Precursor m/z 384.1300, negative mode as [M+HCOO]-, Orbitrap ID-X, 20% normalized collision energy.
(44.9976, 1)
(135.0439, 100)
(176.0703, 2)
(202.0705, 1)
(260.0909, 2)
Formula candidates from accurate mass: C16H21NO7 (0.0 ppm), C7H18ClF4N9 (+2.4 ppm), C15H19F2N5S (-3.3 ppm), C16H25Cl2F2N (-4.2 ppm), C14H27Cl2N3S (+4.5 ppm); 26 CHNOPSFCl formulas within 5 ppm
What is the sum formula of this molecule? C16H21NO7
Rings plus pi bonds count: 7
Q: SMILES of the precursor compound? CC(=O)NC1C(Oc2ccc(C(C)=O)cc2)OC(CO)C(O)C1O
